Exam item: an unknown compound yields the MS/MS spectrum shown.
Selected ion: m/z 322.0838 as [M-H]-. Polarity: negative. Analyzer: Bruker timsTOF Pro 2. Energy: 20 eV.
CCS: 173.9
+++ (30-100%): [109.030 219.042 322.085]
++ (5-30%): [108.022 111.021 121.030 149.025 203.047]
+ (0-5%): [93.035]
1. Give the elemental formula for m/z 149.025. C8H5O3-
2. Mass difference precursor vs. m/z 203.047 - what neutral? C7H5NO
3. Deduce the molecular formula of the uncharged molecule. C17H13N3O4
4. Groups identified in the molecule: amide; benzene ring
5. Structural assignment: O=C(Nc1nonc1-c1ccccc1)C1COc2ccccc2O1
